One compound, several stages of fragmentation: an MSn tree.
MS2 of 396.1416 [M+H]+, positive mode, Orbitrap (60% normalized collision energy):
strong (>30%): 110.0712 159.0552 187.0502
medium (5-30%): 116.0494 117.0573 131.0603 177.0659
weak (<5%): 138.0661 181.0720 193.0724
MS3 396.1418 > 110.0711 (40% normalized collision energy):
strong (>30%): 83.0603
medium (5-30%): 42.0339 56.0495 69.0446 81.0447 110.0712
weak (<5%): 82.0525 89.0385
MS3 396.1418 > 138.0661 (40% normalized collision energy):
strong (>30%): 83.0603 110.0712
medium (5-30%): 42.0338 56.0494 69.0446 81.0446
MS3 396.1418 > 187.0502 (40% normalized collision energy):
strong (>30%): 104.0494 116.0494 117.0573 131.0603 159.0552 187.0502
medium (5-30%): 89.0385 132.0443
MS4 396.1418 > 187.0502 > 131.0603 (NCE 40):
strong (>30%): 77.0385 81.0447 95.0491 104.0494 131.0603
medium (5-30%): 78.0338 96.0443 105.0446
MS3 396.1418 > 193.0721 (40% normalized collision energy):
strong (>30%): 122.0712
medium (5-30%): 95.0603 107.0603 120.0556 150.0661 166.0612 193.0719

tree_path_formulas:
C18H18N7O4+ -(C13H10N4O4)-> C5H8N3+
C18H18N7O4+ -(C12H10N4O3)-> C6H8N3O+
C18H18N7O4+ -(C8H11N5O2)-> C10H7N2O2+ -(C2O2)-> C8H7N2+
C18H18N7O4+ -(C10H9N3O2)-> C8H9N4O2+
Formula:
C18H17N7O4
Translate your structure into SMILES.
Cn1ccnc1C1(CNC(=O)c2ccc(-n3cc[nH]c3=O)cc2)NC(=O)NC1=O
